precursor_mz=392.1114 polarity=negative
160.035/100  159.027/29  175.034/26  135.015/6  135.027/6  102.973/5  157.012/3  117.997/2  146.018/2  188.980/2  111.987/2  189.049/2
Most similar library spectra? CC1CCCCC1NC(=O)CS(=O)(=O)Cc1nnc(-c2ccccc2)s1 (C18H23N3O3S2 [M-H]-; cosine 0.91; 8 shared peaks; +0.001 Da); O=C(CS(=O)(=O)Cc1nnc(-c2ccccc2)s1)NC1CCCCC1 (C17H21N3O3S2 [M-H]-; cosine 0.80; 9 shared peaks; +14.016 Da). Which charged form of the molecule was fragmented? [M-H]-. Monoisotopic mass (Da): 393.1181. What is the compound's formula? C18H23N3O3S2. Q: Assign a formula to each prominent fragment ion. 175.034 C9H7N2S-, 102.973 C2HNO2S-. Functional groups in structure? amide, sulfone, benzene ring. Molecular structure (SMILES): C1(C)CCC(NC(=O)CS(=O)(=O)Cc2nnc(-c3ccccc3)s2)CC1. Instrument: Bruker timsTOF Pro 2. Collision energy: 60 eV. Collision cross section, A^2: 190.4.
